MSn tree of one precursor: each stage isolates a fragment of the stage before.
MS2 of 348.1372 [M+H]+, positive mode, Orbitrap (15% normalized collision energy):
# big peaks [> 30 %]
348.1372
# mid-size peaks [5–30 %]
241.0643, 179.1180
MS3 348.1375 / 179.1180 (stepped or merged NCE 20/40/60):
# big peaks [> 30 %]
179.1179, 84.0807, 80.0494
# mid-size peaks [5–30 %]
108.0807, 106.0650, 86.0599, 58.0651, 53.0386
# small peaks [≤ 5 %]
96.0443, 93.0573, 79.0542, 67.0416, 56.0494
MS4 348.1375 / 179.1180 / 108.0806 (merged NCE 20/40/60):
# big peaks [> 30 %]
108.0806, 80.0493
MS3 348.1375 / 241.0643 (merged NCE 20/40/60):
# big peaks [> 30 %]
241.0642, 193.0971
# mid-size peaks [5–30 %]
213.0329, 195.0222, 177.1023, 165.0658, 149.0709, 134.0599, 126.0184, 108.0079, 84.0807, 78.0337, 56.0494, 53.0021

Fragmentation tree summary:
C17H22N3O3S+, minus C7H7NO2S gives C10H15N2O+, minus C3H5NO gives C7H10N+
C17H22N3O3S+, minus C7H9N gives C10H13N2O3S+
1. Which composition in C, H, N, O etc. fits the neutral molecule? C17H21N3O3S
2. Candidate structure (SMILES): n12cc(S(=O)(=O)Nc3cccc(C)c3)cc1C(=O)N(CC)CCC2
3. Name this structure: 2-ETHYL-N-(3-METHYLPHENYL)-1-OXO-1H,2H,3H,4H,5H-PYRROLO[1,2-A][1,4]DIAZEPINE-8-SULFONAMIDE
